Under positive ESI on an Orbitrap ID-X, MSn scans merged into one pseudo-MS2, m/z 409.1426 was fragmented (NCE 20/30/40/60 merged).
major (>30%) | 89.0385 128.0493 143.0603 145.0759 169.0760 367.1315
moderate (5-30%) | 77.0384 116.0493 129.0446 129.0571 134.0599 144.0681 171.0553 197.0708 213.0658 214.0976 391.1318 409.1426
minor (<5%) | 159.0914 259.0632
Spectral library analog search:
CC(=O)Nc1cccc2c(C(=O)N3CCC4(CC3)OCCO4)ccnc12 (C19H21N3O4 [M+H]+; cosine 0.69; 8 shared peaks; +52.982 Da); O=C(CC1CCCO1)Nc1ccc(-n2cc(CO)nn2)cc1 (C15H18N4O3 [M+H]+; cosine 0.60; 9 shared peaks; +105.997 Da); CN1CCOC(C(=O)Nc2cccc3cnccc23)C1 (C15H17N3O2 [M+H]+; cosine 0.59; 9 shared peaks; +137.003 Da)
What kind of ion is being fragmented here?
[M+H]+
What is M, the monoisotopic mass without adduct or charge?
408.1353
What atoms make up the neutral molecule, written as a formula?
C22H21ClN4O2
Which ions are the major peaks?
367.1315 C20H20ClN4O+; 169.0760 C11H9N2+; 145.0759 C9H9N2+; 143.0603 C9H7N2+; 89.0385 C7H5+
Structure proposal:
CC(=O)Nc1cccc2c(C(=O)N3CCN(c4ccccc4Cl)CC3)ccnc12
Title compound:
N-{4-[4-(2-CHLOROPHENYL)PIPERAZINE-1-CARBONYL]QUINOLIN-8-YL}ACETAMIDE
